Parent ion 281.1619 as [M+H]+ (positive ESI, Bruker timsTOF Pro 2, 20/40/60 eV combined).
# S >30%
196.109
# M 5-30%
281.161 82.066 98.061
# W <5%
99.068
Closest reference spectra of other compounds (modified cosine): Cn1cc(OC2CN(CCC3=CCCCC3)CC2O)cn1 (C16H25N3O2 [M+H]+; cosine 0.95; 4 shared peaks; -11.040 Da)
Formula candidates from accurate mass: C10H21FN4O4 (-0.2 ppm), C13H20N4O3 (+3.9 ppm), C13H20F4N2 (-5.8 ppm), C8H21ClN8O (+6.9 ppm), C10H24N4O3S (-8.2 ppm); 12 CHNOPSFCl formulas within 10 ppm
Formula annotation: C13H20N4O3
Top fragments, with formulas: 196.109 C9H14N3O2+; 98.061 C5H8NO+; 82.066 C5H8N+
Canonical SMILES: Cn1cc(OC2CN(CC(=O)NC3CC3)CC2O)cn1
